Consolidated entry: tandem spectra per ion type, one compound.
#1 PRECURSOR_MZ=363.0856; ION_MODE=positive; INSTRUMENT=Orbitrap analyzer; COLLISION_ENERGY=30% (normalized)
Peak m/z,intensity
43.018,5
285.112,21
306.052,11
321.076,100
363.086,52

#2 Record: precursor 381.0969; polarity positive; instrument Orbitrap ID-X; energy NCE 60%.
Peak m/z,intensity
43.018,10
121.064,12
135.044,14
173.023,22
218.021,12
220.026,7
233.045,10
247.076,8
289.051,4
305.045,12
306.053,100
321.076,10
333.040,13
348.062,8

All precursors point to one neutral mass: 398.0995 from 363.0856 as [M+H-2H2O]+; 398.1002 from 381.0969 as [M+H-H2O]+.
- What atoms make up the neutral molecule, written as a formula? C21H18O8
- What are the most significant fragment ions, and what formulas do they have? from the [M+H-H2O]+ precursor, 333.040 C19H9O6+; 306.053 C18H10O5+; 218.021 C11H6O5+; 173.023 C10H5O3+; 135.044 C8H7O2+
- Compound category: Benzenoids / Naphthacenes
- Biosynthetic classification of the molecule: Polyketides / Polycyclic aromatic polyketides / Anthracyclines
- Structure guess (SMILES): COc1cccc2c1C(=O)c1c(O)c3c(c(O)c1C2=O)CC(O)(C(C)=O)CC3O
- Which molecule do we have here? Daunomycinone
